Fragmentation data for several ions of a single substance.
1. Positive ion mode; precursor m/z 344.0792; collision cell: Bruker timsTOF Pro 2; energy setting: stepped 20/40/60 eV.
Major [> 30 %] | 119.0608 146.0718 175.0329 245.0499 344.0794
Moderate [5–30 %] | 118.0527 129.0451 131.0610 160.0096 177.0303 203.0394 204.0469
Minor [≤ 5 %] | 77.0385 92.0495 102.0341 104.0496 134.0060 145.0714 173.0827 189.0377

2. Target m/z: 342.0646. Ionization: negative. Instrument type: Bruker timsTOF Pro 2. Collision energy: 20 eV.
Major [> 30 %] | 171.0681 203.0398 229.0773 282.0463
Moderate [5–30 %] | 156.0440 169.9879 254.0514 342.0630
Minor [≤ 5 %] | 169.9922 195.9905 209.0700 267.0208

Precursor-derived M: 343.0719 from 344.0792 as [M+H]+; 343.0719 from 342.0646 as [M-H]-.
Question: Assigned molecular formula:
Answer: C13H12F3N5OS
Question: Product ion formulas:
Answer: from the [M+H]+ precursor, 245.0499 C11H9N4OS+; 173.0827 C9H9N4+; 77.0385 C6H5+
Question: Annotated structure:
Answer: C(NC(=O)CSc1nnc2n(C)c3ccccc3n12)C(F)(F)F
